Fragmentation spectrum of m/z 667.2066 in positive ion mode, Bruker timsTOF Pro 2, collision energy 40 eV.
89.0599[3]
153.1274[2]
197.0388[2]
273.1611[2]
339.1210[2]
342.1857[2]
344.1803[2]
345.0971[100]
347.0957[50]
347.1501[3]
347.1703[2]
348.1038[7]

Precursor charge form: [2M+Na]+. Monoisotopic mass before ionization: 322.1084. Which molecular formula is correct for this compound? C16H19ClN2O3. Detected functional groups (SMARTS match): amide, lactam, benzene ring, morpholine, aryl chloride. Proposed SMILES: O=C1CCCC(C(=O)N2CCOC(c3cccc(Cl)c3)C2)N1. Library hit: (6R)-6-[2-(3-chlorophenyl)morpholine-4-carbonyl]piperidin-2-one.
